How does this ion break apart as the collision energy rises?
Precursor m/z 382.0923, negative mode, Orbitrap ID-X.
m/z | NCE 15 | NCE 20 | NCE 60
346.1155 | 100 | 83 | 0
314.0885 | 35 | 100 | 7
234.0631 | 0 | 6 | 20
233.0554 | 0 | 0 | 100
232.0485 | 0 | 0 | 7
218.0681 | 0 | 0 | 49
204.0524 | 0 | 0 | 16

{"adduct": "[M+Cl]-", "formula": "C15H17N5O5", "smiles": "COC(=O)Cn1c(NCc2ccco2)nc2c1c(=O)n(C)c(=O)n2C"}
